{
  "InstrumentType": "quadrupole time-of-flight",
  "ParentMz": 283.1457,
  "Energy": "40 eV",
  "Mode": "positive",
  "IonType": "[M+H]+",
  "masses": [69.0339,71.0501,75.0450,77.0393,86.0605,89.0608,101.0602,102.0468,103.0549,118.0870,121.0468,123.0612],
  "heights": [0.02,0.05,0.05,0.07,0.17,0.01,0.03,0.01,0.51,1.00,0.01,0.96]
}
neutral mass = 282.1380
fragments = 123.0612 C8H8F+; 118.0870 C5H12NO2+; 101.0602 C5H9O2+; 86.0605 C4H8NO+; 75.0450 C3H7O2+; 71.0501 C4H7O+
formula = C14H19FN2O3
groups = methoxy, urea, benzene ring, aryl fluoride
smiles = COC1COCC1NC(=O)NC(C)c1ccc(F)cc1
